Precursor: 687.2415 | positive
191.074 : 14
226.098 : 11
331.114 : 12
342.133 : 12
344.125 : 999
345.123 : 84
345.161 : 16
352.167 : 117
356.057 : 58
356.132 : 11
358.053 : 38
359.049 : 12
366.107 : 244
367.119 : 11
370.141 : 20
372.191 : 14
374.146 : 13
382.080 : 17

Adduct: [2M+H]+
Neutral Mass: 343.1168
Formula: C17H17N3O5
Fragments: 344.125 C17H18N3O5+
Groups: lactone, amide, benzene ring
Smiles: Cc1noc(COC2CN(C(=O)C3Cc4ccccc4C(=O)O3)C2)n1
Instrument: Bruker timsTOF Pro 2
Collision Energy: 20 eV
Ccs: 251.0
